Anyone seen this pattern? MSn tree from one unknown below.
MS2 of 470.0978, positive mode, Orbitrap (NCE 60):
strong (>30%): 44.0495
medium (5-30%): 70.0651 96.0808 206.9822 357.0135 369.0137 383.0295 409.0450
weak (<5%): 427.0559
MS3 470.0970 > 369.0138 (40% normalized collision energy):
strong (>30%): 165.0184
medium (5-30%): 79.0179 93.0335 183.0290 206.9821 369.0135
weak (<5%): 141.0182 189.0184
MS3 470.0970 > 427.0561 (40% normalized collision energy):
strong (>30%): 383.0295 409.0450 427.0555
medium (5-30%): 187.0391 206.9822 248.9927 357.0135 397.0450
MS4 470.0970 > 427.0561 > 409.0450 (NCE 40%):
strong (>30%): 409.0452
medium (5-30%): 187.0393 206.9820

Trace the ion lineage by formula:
C22H20ClF3NO5+ -(C5H11NO)-> C17H9ClF3O4+
C22H20ClF3NO5+ -(C2H5N)-> C20H15ClF3O5+ -(H2O)-> C20H13ClF3O4+
1. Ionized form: [M+H]+
2. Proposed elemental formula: C22H19ClF3NO5
3. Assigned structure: CN1CCC(c2c(O)cc(O)c3c(=O)cc(-c4ccc(C(F)(F)F)cc4Cl)oc23)C1CO
4. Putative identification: Voruciclib
